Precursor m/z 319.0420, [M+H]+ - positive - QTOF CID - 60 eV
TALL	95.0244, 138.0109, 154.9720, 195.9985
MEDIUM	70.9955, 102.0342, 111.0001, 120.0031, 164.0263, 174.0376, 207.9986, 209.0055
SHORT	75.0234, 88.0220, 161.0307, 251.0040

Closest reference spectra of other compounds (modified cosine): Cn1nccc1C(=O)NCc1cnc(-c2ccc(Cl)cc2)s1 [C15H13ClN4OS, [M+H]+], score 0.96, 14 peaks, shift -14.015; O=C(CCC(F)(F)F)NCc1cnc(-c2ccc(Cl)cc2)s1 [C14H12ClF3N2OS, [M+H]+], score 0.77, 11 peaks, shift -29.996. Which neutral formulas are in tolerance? C19H10O3S (-1.1 ppm), C14H11ClN4OS (+1.6 ppm), C10H9F2N4O4P (+5.6 ppm), C10H11ClN4O6 (-6.3 ppm); 91 CHNOPSFCl formulas within 10 ppm. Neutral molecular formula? C14H11ClN4OS. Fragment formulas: 195.9985 C9H7ClNS+, 111.0001 C6H4Cl+, 95.0244 C4H3N2O+. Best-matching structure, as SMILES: c1cc(Cl)ccc1-c1ncc(CNC(=O)c2cc[nH]n2)s1. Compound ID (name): N-{[2-(4-chlorophenyl)-1,3-thiazol-5-yl]methyl}-1H-pyrazole-3-carboxamide.
